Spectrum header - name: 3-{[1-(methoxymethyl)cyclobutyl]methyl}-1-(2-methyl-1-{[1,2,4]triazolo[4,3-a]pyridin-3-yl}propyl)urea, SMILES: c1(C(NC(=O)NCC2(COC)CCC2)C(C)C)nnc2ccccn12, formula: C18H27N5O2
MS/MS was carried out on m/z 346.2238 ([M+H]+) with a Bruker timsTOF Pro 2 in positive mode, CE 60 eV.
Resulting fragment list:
Big peaks [> 30 %] | 174.1033, 120.0564, 93.0453
Mid-size peaks [5–30 %] | 159.0793, 158.0719, 134.0717, 133.0638, 119.0483
Ion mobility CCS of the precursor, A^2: 187.6
